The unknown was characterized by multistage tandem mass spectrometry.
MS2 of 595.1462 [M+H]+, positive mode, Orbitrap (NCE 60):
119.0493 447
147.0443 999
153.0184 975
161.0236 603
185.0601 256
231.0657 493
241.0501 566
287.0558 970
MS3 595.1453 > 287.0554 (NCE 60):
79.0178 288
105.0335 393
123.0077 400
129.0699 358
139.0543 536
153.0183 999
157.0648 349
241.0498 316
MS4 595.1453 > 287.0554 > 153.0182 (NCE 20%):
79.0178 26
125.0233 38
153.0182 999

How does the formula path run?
C30H27O13+ -(C15H16O7)-> C15H11O6+ -(C8H6O2)-> C7H5O4+
Which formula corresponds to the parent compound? C30H26O13. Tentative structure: O=C(C=Cc1ccc(O)cc1)OCC1OC(Oc2ccc3c(=O)cc(-c4ccc(O)c(O)c4)oc3c2O)C(O)C(O)C1O.
